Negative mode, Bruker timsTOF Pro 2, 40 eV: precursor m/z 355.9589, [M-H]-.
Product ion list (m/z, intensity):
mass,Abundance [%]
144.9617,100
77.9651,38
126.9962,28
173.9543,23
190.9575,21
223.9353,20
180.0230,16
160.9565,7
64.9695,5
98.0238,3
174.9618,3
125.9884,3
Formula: C11H13Cl2NO4S2
Smiles: S(C)CCC(NS(=O)(=O)c1c(Cl)cccc1Cl)C(=O)O
